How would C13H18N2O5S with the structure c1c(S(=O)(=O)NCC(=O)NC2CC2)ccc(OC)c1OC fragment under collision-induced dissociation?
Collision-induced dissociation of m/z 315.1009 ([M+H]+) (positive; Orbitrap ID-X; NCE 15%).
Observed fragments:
m=58.0648 h=648
m=70.0648 h=42
m=97.0757 h=263
m=137.0597 h=24
m=153.0543 h=70
m=155.0700 h=98
m=165.0657 h=50
m=185.0265 h=96
m=201.0214 h=999
m=230.0482 h=265
m=248.0587 h=74
m=258.0796 h=64
m=297.0910 h=32
m=315.1014 h=81
